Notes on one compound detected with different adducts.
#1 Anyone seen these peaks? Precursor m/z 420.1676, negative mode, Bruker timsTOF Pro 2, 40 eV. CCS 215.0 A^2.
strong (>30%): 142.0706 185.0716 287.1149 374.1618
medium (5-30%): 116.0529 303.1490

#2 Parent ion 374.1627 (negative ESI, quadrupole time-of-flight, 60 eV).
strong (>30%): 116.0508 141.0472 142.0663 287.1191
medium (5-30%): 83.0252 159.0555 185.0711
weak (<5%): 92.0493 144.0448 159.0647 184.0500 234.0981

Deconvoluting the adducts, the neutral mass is 375.1694 from 420.1676 as [M+HCOO]-; 375.1700 from 374.1627 as [M-H]-.
Q: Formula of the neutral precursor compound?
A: C21H21N5O2
Q: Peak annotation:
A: from the [M-H]- precursor, 185.0711 C11H9N2O-; 144.0448 C9H6NO-; 142.0663 C10H8N-; 116.0508 C8H6N-
Q: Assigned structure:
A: CC(NC(=O)c1ccc2c(c1)CCC2)c1ccc(-n2cc(C(N)=O)nn2)cc1
